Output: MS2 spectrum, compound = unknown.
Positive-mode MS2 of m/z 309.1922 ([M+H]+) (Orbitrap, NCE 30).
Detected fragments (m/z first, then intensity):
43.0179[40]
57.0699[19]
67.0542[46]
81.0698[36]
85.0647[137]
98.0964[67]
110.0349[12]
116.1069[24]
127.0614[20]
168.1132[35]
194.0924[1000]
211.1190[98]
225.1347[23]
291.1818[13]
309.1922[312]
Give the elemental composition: C15H24N4O3. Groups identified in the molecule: alcohol; urea; pyrazole. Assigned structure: O=C(Nc1cnn(CC2CCCO2)c1)NC1CCC(O)CC1.
